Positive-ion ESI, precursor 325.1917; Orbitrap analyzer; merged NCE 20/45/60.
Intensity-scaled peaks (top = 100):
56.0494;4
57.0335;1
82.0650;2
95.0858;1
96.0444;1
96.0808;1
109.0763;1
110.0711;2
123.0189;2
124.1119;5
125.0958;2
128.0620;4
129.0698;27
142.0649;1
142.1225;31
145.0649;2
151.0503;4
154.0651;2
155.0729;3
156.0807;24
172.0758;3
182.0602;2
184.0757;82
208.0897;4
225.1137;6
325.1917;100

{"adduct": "[M+H]+", "neutral_mass": "324.1838", "precursor_ion": "C20H25N2O2+", "fragments": "184.0757 C12H10NO+; 156.0807 C11H10N+; 155.0729 C11H9N+; 142.1225 C8H16NO+; 124.1119 C8H14N+; 56.0494 C3H6N+", "formula": "C20H24N2O2", "rdbe": "10", "groups": "amide; alcohol; benzene ring; pyridine; piperidine", "smiles": "CCC1(CO)CCN(C(=O)c2cncc(-c3ccccc3)c2)CC1"}
